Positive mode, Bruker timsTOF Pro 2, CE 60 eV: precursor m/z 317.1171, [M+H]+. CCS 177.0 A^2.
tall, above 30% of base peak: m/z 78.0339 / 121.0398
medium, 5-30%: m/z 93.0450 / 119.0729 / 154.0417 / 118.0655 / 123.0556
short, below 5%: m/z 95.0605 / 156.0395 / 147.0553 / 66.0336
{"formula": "C16H17ClN4O", "smiles": "Nc1ccncc1C(=O)N1CCN(c2cccc(Cl)c2)CC1"}
